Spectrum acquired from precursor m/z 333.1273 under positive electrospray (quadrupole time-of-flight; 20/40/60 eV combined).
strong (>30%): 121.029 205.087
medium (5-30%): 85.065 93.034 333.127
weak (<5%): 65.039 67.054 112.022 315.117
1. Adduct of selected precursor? [M+H]+
2. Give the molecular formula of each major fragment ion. 205.087 C12H13O3+; 121.029 C7H5O2+; 93.034 C6H5O+; 85.065 C5H9O+
3. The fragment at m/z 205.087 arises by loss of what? C5H8N2S
4. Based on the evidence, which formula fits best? C17H20N2O3S
5. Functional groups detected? amide; benzene ring; thiazole
6. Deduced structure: O=C(NCCc1cscn1)c1ccc(OCC2CCCO2)cc1
